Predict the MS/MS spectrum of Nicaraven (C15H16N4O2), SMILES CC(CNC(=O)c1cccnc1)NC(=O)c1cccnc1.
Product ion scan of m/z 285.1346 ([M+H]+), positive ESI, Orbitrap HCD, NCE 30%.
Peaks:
58.0649/0.14; 78.0336/0.04; 106.0285/1.00; 162.1026/0.53; 163.0866/0.67; 285.1359/0.07
